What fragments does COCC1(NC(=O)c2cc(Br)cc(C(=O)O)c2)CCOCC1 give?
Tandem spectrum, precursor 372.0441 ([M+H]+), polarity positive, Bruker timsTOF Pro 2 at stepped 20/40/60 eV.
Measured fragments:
(372.0445 34) (C15H19BrNO5+),(340.0186 47) (C14H15BrNO4+),(243.9604 97) (C8H7BrNO3+),(226.9336 53) (C8H4BrO3+),(200.9523 4),(198.9394 15) (C7H4BrO2+),(182.9448 3) (C7H4BrO+),(156.9655 6) (C6H6Br+),(142.9497 16),(129.0915 12) (C7H13O2+),(97.0651 100) (C6H9O+),(79.0549 7) (C6H7+),(77.0387 7) (C6H5+)
